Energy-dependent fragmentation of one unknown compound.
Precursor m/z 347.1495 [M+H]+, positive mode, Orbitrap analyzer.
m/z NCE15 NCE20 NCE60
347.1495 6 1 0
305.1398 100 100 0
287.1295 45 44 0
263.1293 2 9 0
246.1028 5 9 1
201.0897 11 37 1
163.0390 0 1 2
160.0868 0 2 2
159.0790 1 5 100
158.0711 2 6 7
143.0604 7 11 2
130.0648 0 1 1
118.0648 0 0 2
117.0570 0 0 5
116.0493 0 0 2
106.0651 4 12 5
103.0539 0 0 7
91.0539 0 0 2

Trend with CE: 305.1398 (C18H17N4O+) dominant early, 159.0790 (C9H9N3+) dominant late.
FRAGMENTS	305.1398 C18H17N4O+, 287.1295 C18H15N4+, 159.0790 C9H9N3+, 143.0604 C9H7N2+, 106.0651 C7H8N+
FORMULA	C20H18N4O2
SMILES	CC(=O)N1c2nc(-c3ccccc3)cn2N(C(C)=O)C1c1ccccc1
